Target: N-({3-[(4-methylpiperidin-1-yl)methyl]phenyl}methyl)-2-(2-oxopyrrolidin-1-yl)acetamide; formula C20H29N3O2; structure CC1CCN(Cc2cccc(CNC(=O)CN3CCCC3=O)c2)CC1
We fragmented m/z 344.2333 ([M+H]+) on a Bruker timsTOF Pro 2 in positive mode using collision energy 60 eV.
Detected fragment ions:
strong (>30%): 105.070 98.060
medium (5-30%): 132.081 77.039 79.054 117.058 103.055 120.081
CCS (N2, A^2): 178.1
